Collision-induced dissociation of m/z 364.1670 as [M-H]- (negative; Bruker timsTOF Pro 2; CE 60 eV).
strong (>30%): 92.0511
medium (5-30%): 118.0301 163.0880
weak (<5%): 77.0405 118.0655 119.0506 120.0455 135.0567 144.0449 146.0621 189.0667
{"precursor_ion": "C21H22N3O3-", "fragments": "163.0880 C9H11N2O-, 118.0301 C7H4NO-, 92.0511 C6H6N-", "formula": "C21H23N3O3", "smiles": "CCNC(=O)c1ccc(NC(=O)C2CCCN2C(=O)c2ccccc2)cc1"}
